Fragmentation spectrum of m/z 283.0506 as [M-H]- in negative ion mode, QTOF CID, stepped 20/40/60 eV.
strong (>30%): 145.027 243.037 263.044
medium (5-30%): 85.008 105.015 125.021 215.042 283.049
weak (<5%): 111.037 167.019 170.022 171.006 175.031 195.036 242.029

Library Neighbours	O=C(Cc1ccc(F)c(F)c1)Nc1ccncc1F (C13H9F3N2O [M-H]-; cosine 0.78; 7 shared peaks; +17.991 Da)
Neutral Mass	284.0573
Candidate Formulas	C13H8F4N2O (+2.1 ppm), C9H10FN6O2P (-2.9 ppm), C9H16O8S (+4.5 ppm); 49 CHNOPSFCl formulas within 10 ppm
Formula	C13H8F4N2O
Smiles	O=C(Cc1cc(F)c(F)cc1F)Nc1ccncc1F
